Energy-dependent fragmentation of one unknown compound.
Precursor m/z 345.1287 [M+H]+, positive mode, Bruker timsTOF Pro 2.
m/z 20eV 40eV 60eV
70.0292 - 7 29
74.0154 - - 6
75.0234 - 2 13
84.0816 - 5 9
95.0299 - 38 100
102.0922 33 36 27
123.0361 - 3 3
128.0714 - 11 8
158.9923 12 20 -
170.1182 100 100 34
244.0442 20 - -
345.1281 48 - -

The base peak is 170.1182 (C9H16NO2+) when the collision energy is low and 95.0299 (C6H4F+) when it is high.
FRAGMENTS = 244.0442 C10H11FNO3S+; 170.1182 C9H16NO2+; 158.9923 C6H4FO2S+; 128.0714 C6H10NO2+; 102.0922 C5H12NO+; 95.0299 C6H4F+; 75.0234 C6H3+; 70.0292 C3H4NO+
FORMULA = C15H21FN2O4S
SMILES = CC1CN(C(=O)CCCNS(=O)(=O)c2ccc(F)cc2)CCO1
